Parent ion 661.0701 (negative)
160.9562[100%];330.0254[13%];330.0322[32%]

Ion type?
[2M-H]-
Top-ranked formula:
C14H15Cl2NO4
Which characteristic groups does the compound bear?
carboxylic acid; amide; benzene ring; piperidine; aryl chloride
Inferred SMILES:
O=C(O)C1CCCCN1C(=O)COc1cc(Cl)cc(Cl)c1
MS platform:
Bruker timsTOF Pro 2
Energy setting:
20/40/60 eV combined
CCS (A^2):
243.4
